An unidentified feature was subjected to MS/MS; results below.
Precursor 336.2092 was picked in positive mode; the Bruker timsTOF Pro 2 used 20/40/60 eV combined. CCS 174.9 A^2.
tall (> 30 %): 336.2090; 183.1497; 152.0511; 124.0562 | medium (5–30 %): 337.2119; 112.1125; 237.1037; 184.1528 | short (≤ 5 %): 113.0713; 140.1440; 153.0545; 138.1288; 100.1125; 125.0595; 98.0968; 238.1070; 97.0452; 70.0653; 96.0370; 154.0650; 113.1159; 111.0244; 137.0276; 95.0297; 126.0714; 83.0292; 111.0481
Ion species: [M+H]+. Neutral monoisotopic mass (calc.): 335.2009. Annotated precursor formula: C18H27FN3O2+. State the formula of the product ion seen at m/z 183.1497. C10H19N2O+. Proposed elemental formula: C18H26FN3O2. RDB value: 7. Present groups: amide, tertiary amine, benzene ring, piperidine, aryl fluoride. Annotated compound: N'-(4-fluorophenyl)-N'-methyl-N-[3-(4-methylpiperidin-1-yl)propyl]ethanediamide. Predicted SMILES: CC1CCN(CCCNC(=O)C(=O)N(C)c2ccc(F)cc2)CC1.
